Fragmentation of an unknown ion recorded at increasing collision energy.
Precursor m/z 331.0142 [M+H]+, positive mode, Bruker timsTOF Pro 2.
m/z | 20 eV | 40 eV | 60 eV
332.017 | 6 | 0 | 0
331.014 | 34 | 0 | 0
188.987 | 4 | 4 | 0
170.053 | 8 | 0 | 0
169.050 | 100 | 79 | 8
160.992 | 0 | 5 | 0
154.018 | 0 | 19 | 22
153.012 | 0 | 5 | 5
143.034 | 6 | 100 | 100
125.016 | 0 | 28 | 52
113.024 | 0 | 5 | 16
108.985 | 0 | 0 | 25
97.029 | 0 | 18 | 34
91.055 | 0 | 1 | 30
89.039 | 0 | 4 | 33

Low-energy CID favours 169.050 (C8H9O4+), whereas high-energy CID favours 143.034 (C6H7O4+).
1. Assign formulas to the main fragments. 169.050 C8H9O4+, 154.018 C8H7ClO+, 143.034 C6H7O4+, 125.016 C7H6Cl+, 113.024 C5H5O3+, 108.985 C6H2Cl+, 97.029 C5H5O2+
2. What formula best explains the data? C14H12Cl2O5
3. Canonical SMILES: O=c1cc(CO)occ1OCCOc1cc(Cl)ccc1Cl
